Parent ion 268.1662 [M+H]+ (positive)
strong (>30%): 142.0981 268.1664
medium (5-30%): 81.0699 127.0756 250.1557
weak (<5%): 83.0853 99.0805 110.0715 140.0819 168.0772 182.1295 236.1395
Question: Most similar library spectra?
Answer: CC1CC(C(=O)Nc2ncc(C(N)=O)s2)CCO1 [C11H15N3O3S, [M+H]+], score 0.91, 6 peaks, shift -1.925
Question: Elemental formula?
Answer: C13H21N3O3
Question: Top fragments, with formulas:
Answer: 250.1557 C13H20N3O2+; 168.0772 C7H10N3O2+; 142.0981 C6H12N3O+; 127.0756 C7H11O2+; 81.0699 C6H9+
Question: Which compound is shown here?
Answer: N-[1-(2-methoxyethyl)-1H-pyrazol-4-yl]-2-methyloxane-4-carboxamide
Question: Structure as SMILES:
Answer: COCCn1cc(NC(=O)C2CCOC(C)C2)cn1
Question: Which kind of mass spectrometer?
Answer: Bruker timsTOF Pro 2
Question: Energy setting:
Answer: 20 eV
Question: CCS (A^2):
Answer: 168.4
